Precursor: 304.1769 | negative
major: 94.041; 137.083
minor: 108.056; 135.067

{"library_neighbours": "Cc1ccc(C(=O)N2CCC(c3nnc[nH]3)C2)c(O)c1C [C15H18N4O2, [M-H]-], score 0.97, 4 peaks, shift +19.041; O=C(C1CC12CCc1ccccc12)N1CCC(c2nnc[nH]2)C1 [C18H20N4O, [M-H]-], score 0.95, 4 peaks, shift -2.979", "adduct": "[M-H]-", "neutral_mass": "305.1852", "formula": "C15H23N5O2", "smiles": "CC(=O)NC1(C(=O)N2CCC(c3ncn[nH]3)C2)CCCCC1", "instrument": "Orbitrap ID-X", "collision_energy": "NCE 60"}
